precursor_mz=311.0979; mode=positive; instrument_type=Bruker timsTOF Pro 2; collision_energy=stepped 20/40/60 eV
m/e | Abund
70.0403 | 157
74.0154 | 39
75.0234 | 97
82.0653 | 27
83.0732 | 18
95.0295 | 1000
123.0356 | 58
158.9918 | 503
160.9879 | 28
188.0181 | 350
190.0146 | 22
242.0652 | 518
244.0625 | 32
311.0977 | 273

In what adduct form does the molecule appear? [M+H]+. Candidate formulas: C13H15FN4O2S (+2.1 ppm), C13H10N8O2 (-6.6 ppm), C6H15F4N6O2P (-7.7 ppm); 59 CHNOPSFCl formulas within 10 ppm. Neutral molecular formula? C13H15FN4O2S. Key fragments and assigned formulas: 242.0652 C11H13FNO2S+; 188.0181 C7H7FNO2S+; 158.9918 C6H4FO2S+; 95.0295 C6H4F+; 70.0403 C2H4N3+. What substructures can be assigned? sulfonamide, benzene ring, piperidine, aryl fluoride. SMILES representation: O=S(=O)(c1ccc(F)cc1)N1CCC(n2cncn2)CC1.
